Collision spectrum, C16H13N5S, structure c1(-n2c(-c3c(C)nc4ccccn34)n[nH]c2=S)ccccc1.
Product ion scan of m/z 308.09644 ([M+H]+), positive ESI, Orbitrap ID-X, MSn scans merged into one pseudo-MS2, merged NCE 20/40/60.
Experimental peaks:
51.02286	4%
78.03369	7%
79.04152	2%
96.04424	11%
119.06022	4% = C7H7N2+
121.01049	4%
131.06025	4% = C8H7N2+
132.06803	4% = C8H8N2+
133.07587	2% = C8H9N2+
143.04770	7%
144.06805	2%
145.07585	8%
157.06332	3%
158.07111	50%
170.07121	2%
177.04802	7%
246.10249	4%
249.11331	2%
308.09628	100% = C16H14N5S+
